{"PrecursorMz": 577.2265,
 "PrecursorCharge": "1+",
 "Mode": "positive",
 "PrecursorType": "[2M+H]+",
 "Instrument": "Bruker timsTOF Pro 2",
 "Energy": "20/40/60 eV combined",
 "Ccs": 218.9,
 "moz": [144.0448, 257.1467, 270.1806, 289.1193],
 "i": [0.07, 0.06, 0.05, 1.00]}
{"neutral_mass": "288.1110", "formula": "C15H16N2O4", "smiles": "O=C(O)CC1COCCN1C(=O)c1cccc2[nH]ccc12", "name": "2-[4-(1H-indole-4-carbonyl)morpholin-3-yl]acetic acid"}
